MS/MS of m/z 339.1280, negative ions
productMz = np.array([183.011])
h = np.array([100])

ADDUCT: [M+Cl]-
NEUTRAL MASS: 304.1587
FORMULA: C17H21FN2O2
GROUPS: alcohol; urea; benzene ring; pyrrolidine; aryl fluoride
SMILES: O=C(NC1CC1c1cccc(F)c1)N1C2CCC1C(CO)C2
NAME: N-[2-(3-fluorophenyl)cyclopropyl]-2-(hydroxymethyl)-7-azabicyclo[2.2.1]heptane-7-carboxamide
INSTRUMENT: Orbitrap ID-X
COLLISION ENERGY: NCE 60%
